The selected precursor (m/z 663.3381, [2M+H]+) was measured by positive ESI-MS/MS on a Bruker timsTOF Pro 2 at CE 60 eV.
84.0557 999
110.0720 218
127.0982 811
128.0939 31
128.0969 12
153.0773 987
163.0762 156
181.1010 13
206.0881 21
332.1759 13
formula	C16H21N5O3
fragments	163.0762 C10H11O2+, 153.0773 C6H9N4O+, 128.0939 C4H10N5+, 127.0982 C5H11N4+, 110.0720 C5H8N3+, 84.0557 C3H6N3+
groups	urea, benzene ring
smiles	C(Cc1ccc2c(c1)OCCO2)NC(=O)NC(C)c1nncn1C
